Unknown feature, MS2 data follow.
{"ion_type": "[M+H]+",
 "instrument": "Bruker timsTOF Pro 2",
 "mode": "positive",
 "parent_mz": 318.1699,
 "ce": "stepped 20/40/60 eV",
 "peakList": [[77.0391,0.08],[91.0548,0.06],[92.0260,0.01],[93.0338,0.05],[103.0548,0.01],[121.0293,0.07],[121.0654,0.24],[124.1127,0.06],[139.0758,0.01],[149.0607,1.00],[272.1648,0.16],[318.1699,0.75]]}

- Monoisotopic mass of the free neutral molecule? 317.1627
- Annotated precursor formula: C18H24NO4+
- Major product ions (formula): 272.1648 C17H22NO2+, 149.0607 C9H9O2+, 121.0654 C8H9O+, 121.0293 C7H5O2+, 77.0391 C6H5+
- Which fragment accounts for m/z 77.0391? C6H5+
- What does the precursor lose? CH2O2 (formic acid (or H2O + CO)) to 272.1648
- Which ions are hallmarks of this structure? 77.0391 = phenyl
- So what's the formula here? C18H23NO4
- Rings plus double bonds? 8
- What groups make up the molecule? carboxylic acid, amide, benzene ring, pyrrolidine
- SMILES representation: c1ccc(C(=O)N2CC3CCCCC3(C(=O)O)C2)cc1OCC
